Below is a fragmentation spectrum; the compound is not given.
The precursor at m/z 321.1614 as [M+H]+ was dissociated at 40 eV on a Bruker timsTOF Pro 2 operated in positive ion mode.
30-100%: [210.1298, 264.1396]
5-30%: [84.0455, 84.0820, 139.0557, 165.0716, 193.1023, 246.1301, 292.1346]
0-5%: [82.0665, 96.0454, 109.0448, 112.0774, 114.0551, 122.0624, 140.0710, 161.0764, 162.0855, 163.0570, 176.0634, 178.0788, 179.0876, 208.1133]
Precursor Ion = C17H22FN2O3+
Formula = C17H21FN2O3
Smiles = COc1cccc(C2CCN(C(=O)C3CNC(=O)C3)CC2)c1F
